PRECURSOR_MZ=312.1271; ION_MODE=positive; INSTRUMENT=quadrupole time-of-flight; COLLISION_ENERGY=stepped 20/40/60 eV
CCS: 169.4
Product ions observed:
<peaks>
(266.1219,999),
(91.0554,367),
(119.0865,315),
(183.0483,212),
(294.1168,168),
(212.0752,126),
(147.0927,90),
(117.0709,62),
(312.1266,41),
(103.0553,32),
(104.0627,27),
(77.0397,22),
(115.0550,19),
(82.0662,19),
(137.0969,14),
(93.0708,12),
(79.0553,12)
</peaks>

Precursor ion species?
[M+H]+
Which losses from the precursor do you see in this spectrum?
H2O (water) to 294.1168; CH2O2 (formic acid (or H2O + CO)) to 266.1219
Candidate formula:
C15H21NO4S
Connectivity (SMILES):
CC(C)c1ccc(S(=O)(=O)N2CCCC(C(=O)O)C2)cc1
What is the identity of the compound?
1-[4-(propan-2-yl)benzenesulfonyl]piperidine-3-carboxylic acid
